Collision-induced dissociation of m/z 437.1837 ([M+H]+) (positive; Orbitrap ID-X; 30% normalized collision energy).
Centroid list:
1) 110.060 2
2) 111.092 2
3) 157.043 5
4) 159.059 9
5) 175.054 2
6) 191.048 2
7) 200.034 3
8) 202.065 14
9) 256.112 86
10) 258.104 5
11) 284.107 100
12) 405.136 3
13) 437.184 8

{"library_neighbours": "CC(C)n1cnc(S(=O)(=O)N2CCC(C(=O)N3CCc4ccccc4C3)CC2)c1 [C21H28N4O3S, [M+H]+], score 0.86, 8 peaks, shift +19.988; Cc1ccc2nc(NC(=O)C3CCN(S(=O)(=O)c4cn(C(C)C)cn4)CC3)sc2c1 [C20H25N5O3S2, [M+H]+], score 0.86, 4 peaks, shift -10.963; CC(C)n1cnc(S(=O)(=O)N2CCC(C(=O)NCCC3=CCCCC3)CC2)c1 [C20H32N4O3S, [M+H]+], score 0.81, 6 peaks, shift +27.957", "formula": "C20H28N4O5S", "rdbe": "9", "smiles": "COc1cc(NC(=O)C2CCN(S(=O)(=O)c3cn(C(C)C)cn3)CC2)cc(OC)c1", "name": "N-(3,5-DIMETHOXYPHENYL)-1-{[1-(PROPAN-2-YL)-1H-IMIDAZOL-4-YL]SULFONYL}PIPERIDINE-4-CARBOXAMIDE"}
